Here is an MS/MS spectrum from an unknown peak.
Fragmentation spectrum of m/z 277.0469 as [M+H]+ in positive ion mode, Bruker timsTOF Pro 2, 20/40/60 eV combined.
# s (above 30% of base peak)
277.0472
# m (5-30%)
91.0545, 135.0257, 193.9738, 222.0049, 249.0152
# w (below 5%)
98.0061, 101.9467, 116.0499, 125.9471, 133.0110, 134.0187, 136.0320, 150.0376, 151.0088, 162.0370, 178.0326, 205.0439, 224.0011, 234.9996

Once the [M+H]+ adduct is accounted for, M = 277.0469 - 1.0073 = 276.0396 Da.
Within 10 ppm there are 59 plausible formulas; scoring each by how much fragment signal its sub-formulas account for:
C5H14ClFN6S2 +0.8 ppm, 88%
C13H12N2OS2 +1.9 ppm, 97%
C8H7F3N6S -3.2 ppm, 83%
C10H10F2N2O3S +5.8 ppm, 93%
C7H15Cl2FN4S +6.4 ppm, 83%
Formula C13H12N2OS2 matches the most product ion signal (+1.9 ppm, 9 rings plus double bonds).
Fragment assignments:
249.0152 C11H9N2OS2+, loss of ethylene (C2H4)
234.9996 C10H7N2OS2+, loss of C3H6
222.0049 C10H8NOS2+, loss of C3H5N
193.9738 C8H4NOS2+, loss of C5H9N
Candidate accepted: n1c2n(c(=O)c3c4c(sc13)CCCC4)CC(=C)S2, C13H12N2OS2.
